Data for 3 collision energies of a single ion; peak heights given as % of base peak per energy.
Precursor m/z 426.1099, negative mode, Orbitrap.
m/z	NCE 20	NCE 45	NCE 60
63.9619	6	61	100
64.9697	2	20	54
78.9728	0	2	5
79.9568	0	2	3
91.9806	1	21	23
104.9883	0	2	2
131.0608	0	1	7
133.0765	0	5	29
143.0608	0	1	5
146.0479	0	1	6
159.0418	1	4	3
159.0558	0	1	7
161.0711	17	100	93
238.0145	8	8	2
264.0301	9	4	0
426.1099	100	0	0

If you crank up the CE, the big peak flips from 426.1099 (C19H19F3N3O3S-) to 63.9619 (O2S-).
adduct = [M-H]-
formula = C19H20F3N3O3S
smiles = Cc1nn(CCNS(=O)(=O)Cc2ccc(C(F)(F)F)cc2)c(C)c1-c1ccco1
